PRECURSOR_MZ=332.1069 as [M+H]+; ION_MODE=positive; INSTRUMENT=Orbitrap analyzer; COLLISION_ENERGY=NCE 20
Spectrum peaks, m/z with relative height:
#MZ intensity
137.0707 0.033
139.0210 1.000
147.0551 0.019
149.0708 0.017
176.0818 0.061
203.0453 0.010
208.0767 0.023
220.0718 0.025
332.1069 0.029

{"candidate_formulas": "C16H17N3O3S (+1.7 ppm), C14H19F2N3S2 (+2.3 ppm), C21H14FNO2 (-3.7 ppm), C9H11F6N7 (+4.9 ppm); 34 CHNOPSFCl formulas within 5 ppm", "formula": "C16H17N3O3S", "precursor_ion": "C16H18N3O3S+", "fragments": "176.0818 C9H10N3O+, 139.0210 C7H7OS+, 137.0707 C7H9N2O+", "smiles": "Cc1cc(C)c(C(=O)N2CC3CC2C3c2ocnc2C(N)=O)s1"}
